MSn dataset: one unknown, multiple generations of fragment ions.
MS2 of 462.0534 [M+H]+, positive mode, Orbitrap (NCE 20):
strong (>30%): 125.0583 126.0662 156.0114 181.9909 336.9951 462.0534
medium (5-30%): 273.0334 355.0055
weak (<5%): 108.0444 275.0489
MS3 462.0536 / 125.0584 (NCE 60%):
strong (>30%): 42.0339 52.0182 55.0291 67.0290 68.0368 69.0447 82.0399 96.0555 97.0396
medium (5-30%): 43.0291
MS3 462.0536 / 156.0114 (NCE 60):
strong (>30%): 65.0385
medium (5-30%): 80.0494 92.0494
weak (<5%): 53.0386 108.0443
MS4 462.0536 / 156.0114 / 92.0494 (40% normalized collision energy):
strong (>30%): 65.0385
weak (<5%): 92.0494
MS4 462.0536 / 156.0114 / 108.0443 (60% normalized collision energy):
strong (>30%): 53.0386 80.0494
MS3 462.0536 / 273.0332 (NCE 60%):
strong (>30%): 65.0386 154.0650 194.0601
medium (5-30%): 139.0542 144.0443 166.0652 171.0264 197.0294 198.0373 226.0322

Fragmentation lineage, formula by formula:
C18H16N5O6S2+, minus C13H9N2O5S2 gives C5H7N3O+
C18H16N5O6S2+, minus C12H10N4O4S gives C6H6NO2S+, minus O2S gives C6H6N+
C18H16N5O6S2+, minus C12H10N4O4S gives C6H6NO2S+, minus OS gives C6H6NO+
C18H16N5O6S2+, minus C5H7N3O3S gives C13H9N2O3S+
1. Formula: C18H15N5O6S2
2. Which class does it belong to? Benzenesulfonamides
3. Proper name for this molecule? Necrosulfonamide
4. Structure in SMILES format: COc1nccnc1NS(=O)(=O)c1ccc(NC(=O)C=Cc2ccc([N+](=O)[O-])s2)cc1
